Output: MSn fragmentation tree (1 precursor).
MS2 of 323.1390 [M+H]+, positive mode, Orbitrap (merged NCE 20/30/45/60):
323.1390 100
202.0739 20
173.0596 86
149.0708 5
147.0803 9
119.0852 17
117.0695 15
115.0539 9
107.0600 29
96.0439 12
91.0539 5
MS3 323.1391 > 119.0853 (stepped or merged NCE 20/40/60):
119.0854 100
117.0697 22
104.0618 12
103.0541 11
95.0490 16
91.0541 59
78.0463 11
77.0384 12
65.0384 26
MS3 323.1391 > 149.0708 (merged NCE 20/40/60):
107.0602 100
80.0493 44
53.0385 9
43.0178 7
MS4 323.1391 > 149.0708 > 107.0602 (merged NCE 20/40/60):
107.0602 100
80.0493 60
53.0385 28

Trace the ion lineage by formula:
C19H19N2O3+ -(C10H8N2O3)-> C9H11+
C19H19N2O3+ -(C11H10O2)-> C8H9N2O+ -(C2H2O)-> C6H7N2+
Assigned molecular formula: C19H18N2O3. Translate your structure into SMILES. c1cc2oc(C(=O)Nc3ccc(NC(C)=O)cc3)c(C)c2cc1C.
